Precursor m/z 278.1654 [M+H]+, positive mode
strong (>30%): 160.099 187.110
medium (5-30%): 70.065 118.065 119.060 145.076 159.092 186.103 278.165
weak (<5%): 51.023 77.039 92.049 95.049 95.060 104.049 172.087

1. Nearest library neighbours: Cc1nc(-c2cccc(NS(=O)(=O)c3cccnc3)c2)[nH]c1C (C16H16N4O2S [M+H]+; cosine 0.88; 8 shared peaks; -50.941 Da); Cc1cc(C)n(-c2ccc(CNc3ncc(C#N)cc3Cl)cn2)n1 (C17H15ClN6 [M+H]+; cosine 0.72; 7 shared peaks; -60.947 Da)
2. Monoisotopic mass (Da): 277.1579
3. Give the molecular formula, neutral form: C18H19N3
4. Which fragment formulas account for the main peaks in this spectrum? 187.110 C11H13N3+, 186.103 C11H12N3+, 172.087 C10H10N3+, 159.092 C10H11N2+, 104.049 C7H6N+, 95.060 C5H7N2+, 92.049 C6H6N+, 77.039 C6H5+
5. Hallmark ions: 77.039 = phenyl
6. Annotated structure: N(Cc1ccccc1)c1cccc(-c2nc(C)c(C)[nH]2)c1
7. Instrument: Orbitrap ID-X, MSn scans merged into one pseudo-MS2
8. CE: stepped or merged NCE 20/40/45/60
